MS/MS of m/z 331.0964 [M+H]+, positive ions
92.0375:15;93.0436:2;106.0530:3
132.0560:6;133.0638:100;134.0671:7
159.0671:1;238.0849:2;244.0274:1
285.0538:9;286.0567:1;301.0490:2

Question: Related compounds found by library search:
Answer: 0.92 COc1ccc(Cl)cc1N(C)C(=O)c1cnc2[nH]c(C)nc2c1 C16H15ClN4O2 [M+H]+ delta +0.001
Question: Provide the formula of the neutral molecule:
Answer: C16H15ClN4O2
Question: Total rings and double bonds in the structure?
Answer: 11
Question: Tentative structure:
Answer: CCOc1c(Cl)cccc1NC(=O)c1cnc2[nH]c(C)nc2c1
Question: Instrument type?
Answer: Bruker timsTOF Pro 2
Question: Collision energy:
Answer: 60 eV
Question: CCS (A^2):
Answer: 177.5
